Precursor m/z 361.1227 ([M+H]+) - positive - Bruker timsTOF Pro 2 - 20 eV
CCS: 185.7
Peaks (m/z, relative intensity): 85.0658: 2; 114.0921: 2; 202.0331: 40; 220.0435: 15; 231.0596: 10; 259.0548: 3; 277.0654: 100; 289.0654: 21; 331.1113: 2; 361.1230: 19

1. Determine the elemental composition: C18H20N2O4S
2. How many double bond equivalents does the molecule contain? 10
3. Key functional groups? carboxylic acid; amide; benzene ring; thiazole
4. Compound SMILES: Cc1ccc(-c2nc(C(=O)N(CC(=O)O)C3CCOCC3)cs2)cc1
